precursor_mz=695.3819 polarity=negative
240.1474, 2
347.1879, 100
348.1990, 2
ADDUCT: [2M-H]-
NEUTRAL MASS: 348.1950
FORMULA: C21H24N4O
PRECURSOR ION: C42H47N8O2-
INSTRUMENT: Bruker timsTOF Pro 2
COLLISION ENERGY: 40 eV
CCS: 254.6
